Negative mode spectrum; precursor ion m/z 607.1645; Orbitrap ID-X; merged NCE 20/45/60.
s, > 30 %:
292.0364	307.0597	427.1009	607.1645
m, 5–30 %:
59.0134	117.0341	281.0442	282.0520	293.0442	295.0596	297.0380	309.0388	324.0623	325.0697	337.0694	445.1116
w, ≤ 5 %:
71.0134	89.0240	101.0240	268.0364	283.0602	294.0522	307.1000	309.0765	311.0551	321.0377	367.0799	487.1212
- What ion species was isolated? [M-H]-
- Computed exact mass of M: 608.1741
- Deduce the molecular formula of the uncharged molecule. C28H32O15
- Top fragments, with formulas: 427.1009 C22H19O9-; 307.0597 C18H11O5-; 292.0364 C17H8O5-
- Diagnostic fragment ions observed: 59.0134 = acetate or sugar cross-ring ion
- What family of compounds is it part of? Flavonoid glycosides
- From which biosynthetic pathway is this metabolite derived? Shikimates and Phenylpropanoids / Flavonoids / Flavones
- What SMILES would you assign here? COc1cc2oc(-c3ccc(O)cc3)cc(=O)c2c(O)c1C1OC(CO)C(O)C(O)C1OC1OC(CO)C(O)C(O)C1O
- Any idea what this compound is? Spinosin
- What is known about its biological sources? Ziziphus jujuba, Ziziphus spina-christi
